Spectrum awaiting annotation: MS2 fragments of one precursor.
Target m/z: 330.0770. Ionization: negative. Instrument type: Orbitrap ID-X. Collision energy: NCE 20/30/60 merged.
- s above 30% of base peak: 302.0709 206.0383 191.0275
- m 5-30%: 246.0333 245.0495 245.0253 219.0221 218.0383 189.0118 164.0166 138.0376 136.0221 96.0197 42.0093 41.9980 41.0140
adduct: [M-H]-
neutral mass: 331.0851
precursor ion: C13H12N7O2S-
fragments: 246.0333 C11H8N3O2S-; 219.0221 C10H7N2O2S-; 218.0383 C10H8N3OS-; 206.0383 C9H8N3OS-; 164.0166 C8H6NOS-; 96.0197 C3H2N3O-; 41.9980 CNO-; 41.0140 CHN2-
diagnostic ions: 41.9980 = cyanate
formula: C13H13N7O2S
rdbe: 11
groups: amide; thiophene
smiles: Cc1noc(CNC(=O)c2c(-n3cnnn3)sc3c2CCC3)n1
